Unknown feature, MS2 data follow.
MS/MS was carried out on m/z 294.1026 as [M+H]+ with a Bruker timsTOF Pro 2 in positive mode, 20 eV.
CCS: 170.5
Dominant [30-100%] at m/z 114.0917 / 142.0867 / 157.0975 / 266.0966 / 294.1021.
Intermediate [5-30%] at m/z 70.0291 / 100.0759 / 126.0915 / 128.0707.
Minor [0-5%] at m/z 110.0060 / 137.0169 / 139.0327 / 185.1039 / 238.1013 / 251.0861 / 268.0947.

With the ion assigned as [M+H]+, the free molecule has mass 294.1026 - 1.0073 = 293.0953.
Mass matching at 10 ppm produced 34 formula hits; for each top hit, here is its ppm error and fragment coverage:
C9H16FN5O3S -1.6 ppm, 98%
C12H15N5O2S +2.3 ppm, 98%
C10H20N3O3PS -3.3 ppm, 80%
C11H20ClN3O2S -3.9 ppm, 80%
Equal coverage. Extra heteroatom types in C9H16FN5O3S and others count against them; C12H15N5O2S stands (+2.3 ppm, RDBE 8).
Fragment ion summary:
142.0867 C7H12NO2+, loss of C5H4N4S
128.0707 C6H10NO2+, loss of C6H6N4S
126.0915 C7H12NO+, loss of C5H4N4OS
114.0917 C6H12NO+, loss of C6H4N4OS
100.0759 C5H10NO+, loss of C7H6N4OS; methylene-morpholinium
Substructures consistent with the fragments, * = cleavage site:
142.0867 *CC(=O)N1CCOC(C)C1
128.0707 *C(=O)N1CCOC(C)C1
100.0759 *N1CCOC(C)C1
Confirmed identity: 1-(2-methylmorpholin-4-yl)-2-[5-(thiophen-2-yl)-2H-1,2,3,4-tetrazol-2-yl]ethan-1-one, C12H15N5O2S, CC1CN(C(=O)Cn2nnc(-c3cccs3)n2)CCO1
